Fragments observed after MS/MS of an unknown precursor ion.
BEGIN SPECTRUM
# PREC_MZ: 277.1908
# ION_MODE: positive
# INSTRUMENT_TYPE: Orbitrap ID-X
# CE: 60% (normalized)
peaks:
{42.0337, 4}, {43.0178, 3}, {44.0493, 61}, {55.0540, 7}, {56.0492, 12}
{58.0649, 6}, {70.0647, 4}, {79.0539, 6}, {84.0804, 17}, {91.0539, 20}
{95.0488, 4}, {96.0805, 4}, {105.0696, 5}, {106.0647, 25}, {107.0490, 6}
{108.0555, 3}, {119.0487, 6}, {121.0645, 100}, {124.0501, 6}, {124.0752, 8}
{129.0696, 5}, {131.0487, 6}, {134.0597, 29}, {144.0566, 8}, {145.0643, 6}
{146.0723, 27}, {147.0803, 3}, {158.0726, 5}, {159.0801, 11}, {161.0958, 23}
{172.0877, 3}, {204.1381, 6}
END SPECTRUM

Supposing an [M+H]+ ion, M works out to 277.1908 - 1.0073 = 276.1835 Da.
Against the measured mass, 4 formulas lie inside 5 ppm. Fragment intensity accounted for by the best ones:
C16H24N2O2 -0.9 ppm, 98%
C11H25ClN6 +2.2 ppm, 78%
C9H24N8S -3.4 ppm, 27%
C9H21FN8O +4.7 ppm, 53%
Peak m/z 131.0487 is consistent with C9H7O+, a subformula of C16H24N2O2 but not of C11H25ClN6.
Preferred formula C16H24N2O2 -- -0.9 ppm, RDBE 6, strongest fragment support.
What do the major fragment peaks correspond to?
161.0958 C11H13O+, loss of C5H12N2O
146.0723 C10H10O+, loss of C6H15N2O
134.0597 C8H8NO+, loss of C8H17NO
121.0645 C8H9O+, loss of C8H16N2O
106.0647 C7H8N+, loss of C9H17NO2
91.0539 C7H7+, loss of C9H18N2O2; benzyl/tropylium
44.0493 C2H6N+, loss of C14H19NO2
Annotation: COc1ccc(C2C(CNC(C)=O)CCCN2C)cc1, C16H24N2O2
